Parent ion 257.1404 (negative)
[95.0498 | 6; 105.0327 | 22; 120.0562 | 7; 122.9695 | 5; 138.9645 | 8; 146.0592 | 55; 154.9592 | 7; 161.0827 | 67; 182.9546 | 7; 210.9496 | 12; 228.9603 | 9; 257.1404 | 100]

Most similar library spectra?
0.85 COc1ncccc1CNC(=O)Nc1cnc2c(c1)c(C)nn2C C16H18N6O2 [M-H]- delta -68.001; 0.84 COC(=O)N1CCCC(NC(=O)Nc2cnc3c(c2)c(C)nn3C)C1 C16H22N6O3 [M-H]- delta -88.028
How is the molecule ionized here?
[M-H]-
How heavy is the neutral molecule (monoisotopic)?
258.1481
Anyone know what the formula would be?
C14H18N4O
Structure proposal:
Cc1nn(C)c2ncc(NC(=O)C3CC3(C)C)cc12
Instrument:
Orbitrap ID-X
CE:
NCE 20/30/45/60 merged
